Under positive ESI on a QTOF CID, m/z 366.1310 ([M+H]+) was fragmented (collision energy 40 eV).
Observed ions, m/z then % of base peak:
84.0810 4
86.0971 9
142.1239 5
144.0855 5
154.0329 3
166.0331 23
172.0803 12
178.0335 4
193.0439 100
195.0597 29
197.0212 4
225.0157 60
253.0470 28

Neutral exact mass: 365.1232. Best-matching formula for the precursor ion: C17H24N3O2S2+. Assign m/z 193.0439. C9H9N2OS+. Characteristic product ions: 84.0810 = tetrahydropyridinium (piperidine type). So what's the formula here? C17H23N3O2S2. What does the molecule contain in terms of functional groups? amide; thioether; piperidine; thiophene; pyrimidine. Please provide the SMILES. Cc1sc2nc(CSC(C)C(=O)N3CCCCC3)[nH]c(=O)c2c1C.
